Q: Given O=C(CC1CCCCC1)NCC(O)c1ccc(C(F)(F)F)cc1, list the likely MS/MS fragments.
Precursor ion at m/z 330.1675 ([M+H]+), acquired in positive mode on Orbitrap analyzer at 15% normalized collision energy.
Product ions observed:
    m/z (Th)     Int. (%)        label
      97.101           10       C7H13+
     125.096           17      C8H13O+
     188.068           53     C9H9F3N+
     206.079            7   C9H11F3NO+
     312.157          100  C17H21F3NO+
     330.167           11 C17H23F3NO2+
